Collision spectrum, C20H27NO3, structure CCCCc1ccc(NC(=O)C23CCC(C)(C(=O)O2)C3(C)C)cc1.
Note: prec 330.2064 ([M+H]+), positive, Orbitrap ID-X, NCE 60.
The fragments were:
#Product m/z|RA
55.0540|8
67.0538|31
81.0694|11
92.0490|27
109.1007|100
116.0491|49
121.0280|11
148.1117|9
